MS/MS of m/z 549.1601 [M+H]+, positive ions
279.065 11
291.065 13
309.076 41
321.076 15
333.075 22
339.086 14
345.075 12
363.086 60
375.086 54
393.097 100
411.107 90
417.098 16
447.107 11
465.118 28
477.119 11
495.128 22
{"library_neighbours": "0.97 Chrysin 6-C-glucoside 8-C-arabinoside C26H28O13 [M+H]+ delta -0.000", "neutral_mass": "548.1530", "formula": "C26H28O13", "class": "Flavonoids", "np_class": "Shikimates and Phenylpropanoids > Flavonoids > Flavones", "smiles": "C1(O)C(CO)OC(c2c(O)c(C3OCC(O)C(O)C3O)c(O)c3c(=O)cc(-c4ccccc4)oc23)C(O)C1O", "name": "Chrysin 6-C-arabinoside 8-C-glucoside", "main_genus": "Scutellaria", "instrument": "Orbitrap ID-X", "collision_energy": "NCE 30%"}
